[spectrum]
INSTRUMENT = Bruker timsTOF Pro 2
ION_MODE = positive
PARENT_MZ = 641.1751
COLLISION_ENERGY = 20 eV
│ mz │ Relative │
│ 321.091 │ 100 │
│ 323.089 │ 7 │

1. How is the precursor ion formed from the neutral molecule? [2M+H]+
2. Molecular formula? C15H16N2O4S
3. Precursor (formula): C30H33N4O8S2+
